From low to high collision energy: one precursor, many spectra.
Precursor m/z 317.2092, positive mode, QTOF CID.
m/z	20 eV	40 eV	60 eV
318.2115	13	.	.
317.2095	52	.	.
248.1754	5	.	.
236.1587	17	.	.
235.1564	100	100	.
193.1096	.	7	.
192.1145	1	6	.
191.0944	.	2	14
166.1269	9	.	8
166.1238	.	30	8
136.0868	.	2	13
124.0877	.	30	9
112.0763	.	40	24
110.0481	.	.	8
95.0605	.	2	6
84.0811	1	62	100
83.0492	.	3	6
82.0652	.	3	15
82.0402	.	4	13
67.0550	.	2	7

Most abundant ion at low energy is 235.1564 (C12H19N4O+); at high energy it is 84.0811 (C5H10N+).
Note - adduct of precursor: [M+H]+. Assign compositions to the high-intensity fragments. 235.1564 C12H19N4O+, 191.0944 C9H11N4O+, 166.1238 C10H16NO+, 136.0868 C7H10N3+, 124.0877 C6H10N3+, 112.0763 C6H10NO+, 84.0811 C5H10N+, 82.0652 C5H8N+. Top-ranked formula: C16H24N6O. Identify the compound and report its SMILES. Cc1cnn(CC2CCCN2C(=O)C(C(C)C)n2cncn2)c1.
